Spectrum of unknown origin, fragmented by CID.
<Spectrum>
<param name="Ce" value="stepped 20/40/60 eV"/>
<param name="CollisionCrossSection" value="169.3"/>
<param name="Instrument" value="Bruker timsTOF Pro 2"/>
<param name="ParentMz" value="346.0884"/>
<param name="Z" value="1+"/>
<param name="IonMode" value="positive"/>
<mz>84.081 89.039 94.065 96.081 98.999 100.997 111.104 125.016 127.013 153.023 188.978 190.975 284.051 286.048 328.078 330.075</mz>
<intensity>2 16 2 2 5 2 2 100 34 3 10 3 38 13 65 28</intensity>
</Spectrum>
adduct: [M+H]+
neutral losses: H2O (water) to 328.078
diagnostic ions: 125.016 = chlorobenzyl
formula: C15H20ClNO4S
rdbe: 6
smiles: Cc1ccc(Cl)cc1S(=O)(=O)N1CCCC(CCC(=O)O)C1
